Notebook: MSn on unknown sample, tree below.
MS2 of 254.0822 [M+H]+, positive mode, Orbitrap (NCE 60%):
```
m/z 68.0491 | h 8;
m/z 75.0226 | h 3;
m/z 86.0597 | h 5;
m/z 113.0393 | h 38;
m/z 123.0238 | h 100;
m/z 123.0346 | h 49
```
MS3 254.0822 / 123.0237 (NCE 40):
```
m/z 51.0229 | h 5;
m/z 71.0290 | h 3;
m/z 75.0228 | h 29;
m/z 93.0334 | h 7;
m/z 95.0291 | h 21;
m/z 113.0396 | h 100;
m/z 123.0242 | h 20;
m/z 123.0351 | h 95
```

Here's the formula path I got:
C12H13FNO4+, minus C5H9NO3 gives C7H4FO+
Question: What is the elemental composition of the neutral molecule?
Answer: C12H12FNO4
Question: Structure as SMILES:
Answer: O=C(O)C1CC(O)CN1C(=O)c1ccc(F)cc1
